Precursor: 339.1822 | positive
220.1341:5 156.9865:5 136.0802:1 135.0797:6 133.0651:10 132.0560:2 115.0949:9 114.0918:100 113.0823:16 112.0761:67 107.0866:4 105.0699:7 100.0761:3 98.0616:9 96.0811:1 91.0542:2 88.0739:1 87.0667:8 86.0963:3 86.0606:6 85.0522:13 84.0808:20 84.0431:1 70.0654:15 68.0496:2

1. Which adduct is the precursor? [M+H]+
2. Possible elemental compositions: C16H31FO2S2 (-0.1 ppm), C14H25F3N4S (-0.8 ppm), C19H22N4O2 (+1.9 ppm), C17H27N2O3P (-3.0 ppm), C11H26N6O4S (+3.8 ppm); 39 CHNOPSFCl formulas within 10 ppm
3. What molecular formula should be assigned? C19H22N4O2
4. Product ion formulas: 133.0651 C9H9O+; 114.0918 C6H12NO+; 112.0761 C6H10NO+; 84.0808 C5H10N+; 70.0654 C4H8N+
5. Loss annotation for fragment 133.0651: C10H14N4O
6. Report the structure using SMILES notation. N#Cc1ccnc(NCc2cccc(OCCN3CCOCC3)c2)c1
7. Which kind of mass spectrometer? Bruker timsTOF Pro 2
8. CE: 40 eV
9. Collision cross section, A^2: 176.9
